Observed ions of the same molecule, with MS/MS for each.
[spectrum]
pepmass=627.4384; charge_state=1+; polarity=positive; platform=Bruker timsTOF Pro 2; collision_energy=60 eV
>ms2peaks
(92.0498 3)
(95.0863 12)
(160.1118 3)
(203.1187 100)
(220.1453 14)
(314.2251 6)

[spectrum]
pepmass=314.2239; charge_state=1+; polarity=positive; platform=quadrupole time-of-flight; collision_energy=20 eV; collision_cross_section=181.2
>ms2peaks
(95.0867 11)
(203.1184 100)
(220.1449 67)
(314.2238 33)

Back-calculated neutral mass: 313.2156 from 627.4384 as [2M+H]+, 313.2166 from 314.2239 as [M+H]+.
{"formula": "C19H27N3O", "fragments": "from the [M+H]+ precursor, 220.1449 C12H18N3O+; 203.1184 C12H15N2O+; 95.0867 C7H11+", "smiles": "O=C(NC1CCCC12CC2)N1CCC(Cc2cccnc2)CC1"}
